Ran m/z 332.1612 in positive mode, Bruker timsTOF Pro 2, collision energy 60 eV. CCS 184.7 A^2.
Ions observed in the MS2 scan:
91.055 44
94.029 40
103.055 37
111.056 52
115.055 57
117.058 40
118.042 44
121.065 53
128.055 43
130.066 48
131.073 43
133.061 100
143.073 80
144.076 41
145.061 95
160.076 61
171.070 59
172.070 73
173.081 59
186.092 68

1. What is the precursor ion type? [M+H]+
2. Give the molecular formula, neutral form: C17H21N3O4
3. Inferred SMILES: COCc1nc(O)cc(N2CCOC(c3cccc(OC)c3)C2)n1
4. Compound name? 2-(methoxymethyl)-6-[2-(3-methoxyphenyl)morpholin-4-yl]pyrimidin-4-ol
